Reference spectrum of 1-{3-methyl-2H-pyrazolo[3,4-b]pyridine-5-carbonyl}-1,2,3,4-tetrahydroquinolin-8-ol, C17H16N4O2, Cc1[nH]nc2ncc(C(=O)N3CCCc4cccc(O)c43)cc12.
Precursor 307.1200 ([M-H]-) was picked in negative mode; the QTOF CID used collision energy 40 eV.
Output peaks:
{132.057, 1000}
{174.055, 433}
{131.049, 216}
{106.040, 138}
{146.062, 47}
{120.046, 45}
{148.042, 39}
{307.124, 20}
Collision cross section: 238.8
